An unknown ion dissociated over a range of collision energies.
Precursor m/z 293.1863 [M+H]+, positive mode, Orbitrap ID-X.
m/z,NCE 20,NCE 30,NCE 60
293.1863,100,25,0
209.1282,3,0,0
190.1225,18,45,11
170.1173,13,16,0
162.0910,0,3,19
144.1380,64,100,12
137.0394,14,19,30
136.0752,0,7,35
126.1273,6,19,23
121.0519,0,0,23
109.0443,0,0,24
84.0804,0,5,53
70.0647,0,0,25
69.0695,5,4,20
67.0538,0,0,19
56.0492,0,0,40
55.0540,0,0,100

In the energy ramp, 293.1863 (C16H25N2O3+) starts as the base peak and 55.0540 (C4H7+) ends as it.
FRAGMENTS: 170.1173 C9H16NO2+, 144.1380 C8H18NO+, 136.0752 C8H10NO+, 126.1273 C8H16N+, 121.0519 C7H7NO+, 84.0804 C5H10N+, 70.0647 C4H8N+, 69.0695 C5H9+
FORMULA: C16H24N2O3
SMILES: c1cc(NC(=O)N2CCC(CC)(CO)CC2)cc(OC)c1
